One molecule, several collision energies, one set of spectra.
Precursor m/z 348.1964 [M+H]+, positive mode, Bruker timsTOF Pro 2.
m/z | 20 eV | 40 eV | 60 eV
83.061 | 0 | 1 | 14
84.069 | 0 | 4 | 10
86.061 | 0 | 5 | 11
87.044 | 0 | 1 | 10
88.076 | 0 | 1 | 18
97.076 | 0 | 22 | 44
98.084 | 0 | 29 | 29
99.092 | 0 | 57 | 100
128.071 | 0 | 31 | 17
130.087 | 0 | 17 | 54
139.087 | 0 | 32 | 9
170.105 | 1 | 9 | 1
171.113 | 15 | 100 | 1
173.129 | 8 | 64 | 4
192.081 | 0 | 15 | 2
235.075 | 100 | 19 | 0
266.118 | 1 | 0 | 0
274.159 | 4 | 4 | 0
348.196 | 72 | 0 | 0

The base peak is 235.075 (C8H15N2O4S+) when the collision energy is low and 99.092 (C5H11N2+) when it is high.
FRAGMENTS: 235.075 C8H15N2O4S+; 173.129 C8H17N2O2+; 171.113 C8H15N2O2+; 139.087 C7H11N2O+; 130.087 C6H12NO2+; 128.071 C6H10NO2+; 99.092 C5H11N2+; 98.084 C5H10N2+
FORMULA: C15H29N3O4S
SMILES: COC(=O)CCN1CCN(S(=O)(=O)N(C)C2CCCCC2)CC1
NAME: methyl 3-{4-[cyclohexyl(methyl)sulfamoyl]piperazin-1-yl}propanoate
